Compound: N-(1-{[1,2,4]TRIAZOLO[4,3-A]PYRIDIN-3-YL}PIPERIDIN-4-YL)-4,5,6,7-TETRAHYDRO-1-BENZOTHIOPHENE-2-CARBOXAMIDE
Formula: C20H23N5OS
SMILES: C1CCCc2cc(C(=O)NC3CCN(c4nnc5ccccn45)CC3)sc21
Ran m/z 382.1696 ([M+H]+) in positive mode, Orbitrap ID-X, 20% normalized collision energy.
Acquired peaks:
382.1691 999
244.1193 114
165.0367 87
201.1134 24
